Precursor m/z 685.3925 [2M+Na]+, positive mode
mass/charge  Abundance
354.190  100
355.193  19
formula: C17H25N5O2
fragments: 354.190 C17H25N5NaO2+
smiles: CCn1c(C)cc(C(=O)N(C)CC2OCCC2c2ncn[nH]2)c1C
instrument: Bruker timsTOF Pro 2
collision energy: 60 eV
ccs: 257.6
